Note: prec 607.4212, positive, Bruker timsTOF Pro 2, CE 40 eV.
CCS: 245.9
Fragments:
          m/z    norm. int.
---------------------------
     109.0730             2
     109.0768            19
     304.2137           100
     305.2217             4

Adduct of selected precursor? [2M+H]+
Formula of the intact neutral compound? C16H25N5O
Which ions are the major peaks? 304.2137 C16H26N5O+; 109.0768 C6H9N2+
Give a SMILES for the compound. CCn1cncc1CNC1CCOC1c1ccnn1C(C)C
Name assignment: (2S,3S)-N-[(1-ethyl-1H-imidazol-5-yl)methyl]-2-[1-(propan-2-yl)-1H-pyrazol-5-yl]oxolan-3-amine
